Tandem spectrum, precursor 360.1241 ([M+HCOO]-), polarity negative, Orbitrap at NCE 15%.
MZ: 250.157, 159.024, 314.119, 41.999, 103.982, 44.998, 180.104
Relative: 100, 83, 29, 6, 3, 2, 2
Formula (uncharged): C13H21N3O4S
Predicted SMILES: CC1CCC(O)(c2nc(CS(=O)(=O)NC3CC3)no2)CC1
